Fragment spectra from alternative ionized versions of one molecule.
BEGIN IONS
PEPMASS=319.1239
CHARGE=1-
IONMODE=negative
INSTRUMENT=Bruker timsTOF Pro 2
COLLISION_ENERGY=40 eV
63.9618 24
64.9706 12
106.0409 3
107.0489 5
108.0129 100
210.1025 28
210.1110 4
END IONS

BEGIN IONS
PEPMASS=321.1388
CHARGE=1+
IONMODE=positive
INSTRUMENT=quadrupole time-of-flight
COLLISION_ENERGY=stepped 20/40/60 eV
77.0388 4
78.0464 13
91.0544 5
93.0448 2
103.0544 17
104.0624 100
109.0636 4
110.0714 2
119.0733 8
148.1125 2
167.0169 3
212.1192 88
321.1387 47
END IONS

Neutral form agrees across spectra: 320.1312 from 319.1239 as [M-H]-, 320.1315 from 321.1388 as [M+H]+.
What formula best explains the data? C15H20N4O2S. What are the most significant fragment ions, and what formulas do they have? from the [M+H]+ precursor, 212.1192 C13H14N3+; 119.0733 C8H9N+; 104.0624 C8H8+; 103.0544 C8H7+; 78.0464 C6H6+. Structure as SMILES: Cc1cncnc1NCc1ccc(CS(=O)(=O)N(C)C)cc1.
